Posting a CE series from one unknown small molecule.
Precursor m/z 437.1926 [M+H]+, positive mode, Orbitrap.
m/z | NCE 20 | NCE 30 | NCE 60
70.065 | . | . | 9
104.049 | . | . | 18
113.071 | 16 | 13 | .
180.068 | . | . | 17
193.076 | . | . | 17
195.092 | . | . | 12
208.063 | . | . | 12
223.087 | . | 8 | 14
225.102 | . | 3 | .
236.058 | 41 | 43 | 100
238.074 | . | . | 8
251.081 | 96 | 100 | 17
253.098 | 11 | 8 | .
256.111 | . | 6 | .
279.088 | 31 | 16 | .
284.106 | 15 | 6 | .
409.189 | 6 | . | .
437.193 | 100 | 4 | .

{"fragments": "279.088 C15H11N4O2+, 104.049 C7H6N+", "formula": "C22H24N6O4", "smiles": "O(CC)C(=O)N1CCN(C(=O)c2nnn(-c3ccccc3OC)c2-c2ccccn2)CC1"}
